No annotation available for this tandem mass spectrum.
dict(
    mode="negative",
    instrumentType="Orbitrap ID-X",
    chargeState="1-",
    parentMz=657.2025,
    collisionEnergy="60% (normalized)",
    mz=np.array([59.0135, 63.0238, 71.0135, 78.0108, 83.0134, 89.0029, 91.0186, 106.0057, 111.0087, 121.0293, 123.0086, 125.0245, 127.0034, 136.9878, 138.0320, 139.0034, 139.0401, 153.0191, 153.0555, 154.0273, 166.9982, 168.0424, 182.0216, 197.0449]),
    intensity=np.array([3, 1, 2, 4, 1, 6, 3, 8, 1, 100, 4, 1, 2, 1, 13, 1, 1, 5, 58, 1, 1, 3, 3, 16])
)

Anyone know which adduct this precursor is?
[M-H]-
What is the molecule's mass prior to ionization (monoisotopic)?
658.2109
Give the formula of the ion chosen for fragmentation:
C29H37O17-
Write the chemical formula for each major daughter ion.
197.0449 C9H9O5-; 153.0555 C8H9O3-; 121.0293 C7H5O2-
Assign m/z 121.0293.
C7H5O2-
How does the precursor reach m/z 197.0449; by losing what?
C20H28O12
What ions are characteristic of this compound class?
59.0135 = acetate or sugar cross-ring ion
Give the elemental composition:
C29H38O17
Ring/double-bond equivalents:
11
Class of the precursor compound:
Tannins / Hydrolyzable tannins
Which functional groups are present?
ester; phenol; alcohol; methoxy; glycoside; benzene ring
Best-matching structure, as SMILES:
COc1cc(C(=O)OCC2(O)COC(OCC3OC(Oc4c(OC)cc(CO)cc4OC)C(O)C(O)C3O)C2O)cc(OC)c1O
